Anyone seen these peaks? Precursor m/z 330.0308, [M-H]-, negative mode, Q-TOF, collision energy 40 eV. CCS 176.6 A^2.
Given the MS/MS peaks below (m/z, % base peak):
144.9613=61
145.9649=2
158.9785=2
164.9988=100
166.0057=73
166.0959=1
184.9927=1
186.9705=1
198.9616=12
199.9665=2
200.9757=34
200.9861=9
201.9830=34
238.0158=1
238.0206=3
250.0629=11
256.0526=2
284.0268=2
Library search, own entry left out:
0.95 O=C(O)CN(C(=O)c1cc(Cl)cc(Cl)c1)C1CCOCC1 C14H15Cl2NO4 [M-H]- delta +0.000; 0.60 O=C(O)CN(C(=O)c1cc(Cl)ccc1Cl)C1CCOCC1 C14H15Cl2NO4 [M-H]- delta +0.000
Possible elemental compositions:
C14H15Cl2NO4 (+0.8 ppm), C11H3F2N9O2 (+0.9 ppm), C10H19ClNO5PS (-8.9 ppm), C17H11ClFNO3 (-9.3 ppm); 89 CHNOPSFCl formulas within 10 ppm
Neutral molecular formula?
C14H15Cl2NO4
Q: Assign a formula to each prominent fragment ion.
201.9830 C8H6Cl2NO-; 198.9616 C8H3Cl2NO-; 166.0057 C8H5ClNO-; 164.9988 C8H4ClNO-; 144.9613 C6H3Cl2-
What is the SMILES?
O=C(O)CN(C(=O)c1ccc(Cl)c(Cl)c1)C1CCOCC1
